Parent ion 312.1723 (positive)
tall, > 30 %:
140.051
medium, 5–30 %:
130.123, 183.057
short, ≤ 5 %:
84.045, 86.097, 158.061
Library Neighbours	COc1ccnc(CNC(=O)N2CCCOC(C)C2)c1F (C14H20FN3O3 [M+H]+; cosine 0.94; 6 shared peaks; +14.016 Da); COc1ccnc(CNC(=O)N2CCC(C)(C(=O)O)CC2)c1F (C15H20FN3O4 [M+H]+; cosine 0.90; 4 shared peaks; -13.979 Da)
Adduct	[M+H]+
Formula	C15H22FN3O3
Fragments	183.057 C8H8FN2O2+, 140.051 C7H7FNO+, 130.123 C7H16NO+
Rdbe	6
Smiles	C1COC(CC)CN(C(=O)NCc2nccc(OC)c2F)C1
Instrument	Bruker timsTOF Pro 2
Collision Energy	40 eV
Ccs	174.2
